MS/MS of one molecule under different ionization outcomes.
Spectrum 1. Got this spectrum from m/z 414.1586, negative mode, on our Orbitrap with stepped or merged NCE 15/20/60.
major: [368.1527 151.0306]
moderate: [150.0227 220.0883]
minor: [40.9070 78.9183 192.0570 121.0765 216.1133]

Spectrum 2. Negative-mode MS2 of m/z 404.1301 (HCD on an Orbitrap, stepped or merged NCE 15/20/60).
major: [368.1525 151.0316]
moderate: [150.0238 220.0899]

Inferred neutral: 369.1604 from 414.1586 as [M+HCOO]-, 369.1607 from 404.1301 as [M+Cl]-
Formula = C19H20FN5O2
Fragments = from the [M+Cl]- precursor, 368.1525 C19H19FN5O2-; 151.0316 C7H4FN2O-
Smiles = O=C(c1n[nH]c2c1CCCC2)N1CCC(Nc2nc3c(F)cccc3o2)C1
